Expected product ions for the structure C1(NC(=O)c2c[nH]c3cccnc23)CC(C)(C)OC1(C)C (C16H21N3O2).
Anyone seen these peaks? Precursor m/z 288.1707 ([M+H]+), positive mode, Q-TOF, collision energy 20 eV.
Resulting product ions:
288.171 = 88 (C16H22N3O2+)
270.161 = 54 (C16H20N3O+)
232.109 = 51 (C12H14N3O2+)
230.129 = 8 (C13H16N3O+)
214.098 = 43 (C12H12N3O+)
162.067 = 100 (C8H8N3O+)
145.040 = 75 (C8H5N2O+)
144.056 = 3 (C8H6N3+)
127.113 = 5 (C8H15O+)
126.128 = 42 (C8H16N+)
109.102 = 21 (C8H13+)
86.097 = 10 (C5H12N+)
CCS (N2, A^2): 175.4
